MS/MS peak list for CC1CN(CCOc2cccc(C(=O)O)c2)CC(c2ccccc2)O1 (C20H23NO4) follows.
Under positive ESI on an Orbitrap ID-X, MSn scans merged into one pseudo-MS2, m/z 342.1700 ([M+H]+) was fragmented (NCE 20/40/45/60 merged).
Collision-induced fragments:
medium (5-30%): 117.070 [C9H9+]
tall (above 30% of base peak): 146.096 [C10H12N+], 91.054 [C7H7+], 105.070 [C8H9+], 160.112 [C11H14N+], 132.081 [C9H10N+], 130.065 [C9H8N+], 342.169 [C20H24NO4+], 72.080 [C4H10N+], 65.039 [C5H5+], 115.054 [C9H7+], 144.081 [C10H10N+]
